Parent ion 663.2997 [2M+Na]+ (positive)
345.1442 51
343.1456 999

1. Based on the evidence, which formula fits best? C17H24N2O2S
2. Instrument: Bruker timsTOF Pro 2
3. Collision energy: 20/40/60 eV combined
4. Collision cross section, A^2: 260.3
